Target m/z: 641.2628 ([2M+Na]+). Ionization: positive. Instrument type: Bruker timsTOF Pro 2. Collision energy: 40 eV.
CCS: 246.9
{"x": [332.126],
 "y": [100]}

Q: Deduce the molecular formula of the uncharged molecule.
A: C19H19NO3
